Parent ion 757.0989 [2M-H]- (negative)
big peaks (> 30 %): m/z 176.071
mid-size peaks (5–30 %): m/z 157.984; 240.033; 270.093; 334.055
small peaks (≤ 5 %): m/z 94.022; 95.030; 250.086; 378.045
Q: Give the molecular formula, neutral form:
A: C17H14FNO6S
Q: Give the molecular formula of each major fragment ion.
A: 334.055 C16H13FNO4S-, 176.071 C10H10NO2-, 157.984 C6H3FO2S-
Q: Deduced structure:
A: COC(=O)c1ccc2c(c1)CCN2S(=O)(=O)c1cc(C(=O)O)ccc1F
Q: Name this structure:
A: 4-fluoro-3-{[5-(methoxycarbonyl)-2,3-dihydro-1H-indol-1-yl]sulfonyl}benzoic acid
Q: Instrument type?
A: Bruker timsTOF Pro 2
Q: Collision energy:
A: 60 eV
Q: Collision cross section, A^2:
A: 239.6
